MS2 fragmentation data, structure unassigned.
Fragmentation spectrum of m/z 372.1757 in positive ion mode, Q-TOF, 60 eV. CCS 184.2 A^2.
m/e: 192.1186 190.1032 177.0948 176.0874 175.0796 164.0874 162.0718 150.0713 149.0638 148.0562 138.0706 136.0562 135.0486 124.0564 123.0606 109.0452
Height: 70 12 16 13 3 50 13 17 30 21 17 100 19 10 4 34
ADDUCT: [M+H]+
PRECURSOR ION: C17H27FN3O3S+
FRAGMENTS: 192.1186 C12H15FN+; 164.0874 C10H11FN+; 136.0562 C8H7FN+
FORMULA: C17H26FN3O3S
SMILES: C1CCC(NC(=O)NCCS(=O)(=O)CC)CN1c1ccc(F)cc1C
NAME: 3-[2-(ethanesulfonyl)ethyl]-1-[1-(4-fluoro-2-methylphenyl)piperidin-3-yl]urea
